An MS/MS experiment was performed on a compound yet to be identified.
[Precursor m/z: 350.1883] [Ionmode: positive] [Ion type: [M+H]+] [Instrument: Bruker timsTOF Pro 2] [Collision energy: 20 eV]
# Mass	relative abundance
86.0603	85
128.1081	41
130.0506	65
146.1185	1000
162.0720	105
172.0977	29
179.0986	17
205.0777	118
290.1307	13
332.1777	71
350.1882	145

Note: [M+H]+ assumed; M = 350.1883 - 1.0073 = 349.1810 Da.
39 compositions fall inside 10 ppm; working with C18H24FN3O3 (+2.4 ppm; RDBE 8).
Main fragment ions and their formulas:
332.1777 C18H23FN3O2+, loss of water (H2O)
205.0777 C11H10FN2O+, loss of C7H15NO2
162.0720 C10H9FN+, loss of C8H16N2O3
146.1185 C7H16NO2+, loss of C11H9FN2O
86.0603 C4H8NO+, loss of C14H17FN2O2
Bond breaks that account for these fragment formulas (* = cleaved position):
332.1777 *C(C)CC1COCCN1C(=O)NCCc1c[nH]c2cc(F)ccc12
205.0777 *C(=O)NCCc1c[nH]c2cc(F)ccc12
162.0720 *CCc1c[nH]c2cc(F)ccc12
146.1185 *N1CCOCC1CC(C)O
Thus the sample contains N-[2-(6-fluoro-1H-indol-3-yl)ethyl]-3-(2-hydroxypropyl)morpholine-4-carboxamide (C18H24FN3O3), drawn as CC(O)CC1COCCN1C(=O)NCCc1c[nH]c2cc(F)ccc12.
